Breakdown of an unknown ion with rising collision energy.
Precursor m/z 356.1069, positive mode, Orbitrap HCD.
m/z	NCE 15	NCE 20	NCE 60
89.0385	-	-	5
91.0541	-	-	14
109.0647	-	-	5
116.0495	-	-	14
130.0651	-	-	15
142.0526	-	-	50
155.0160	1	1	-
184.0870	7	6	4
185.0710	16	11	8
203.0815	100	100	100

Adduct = [M+H]+
Fragments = 185.0710 C11H9N2O+; 91.0541 C7H7+
Formula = C18H17N3O3S
Smiles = Cc1ccc(S(=O)(=O)NC(=O)c2cc(C)n(-c3ccccc3)n2)cc1
